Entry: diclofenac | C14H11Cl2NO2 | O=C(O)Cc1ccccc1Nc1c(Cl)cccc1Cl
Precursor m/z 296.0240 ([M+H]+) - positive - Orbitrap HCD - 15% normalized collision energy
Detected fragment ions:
strong (>30%): 215.0498 250.0183 278.0134
medium (5-30%): 214.0424 296.0241
